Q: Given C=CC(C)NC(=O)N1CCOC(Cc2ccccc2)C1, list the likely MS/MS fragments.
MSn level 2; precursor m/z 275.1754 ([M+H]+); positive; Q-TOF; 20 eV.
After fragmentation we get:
74.060	54
91.054	62
117.070	97
178.123	999
204.102	29
221.128	29
275.176	197
Collision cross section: 163.8
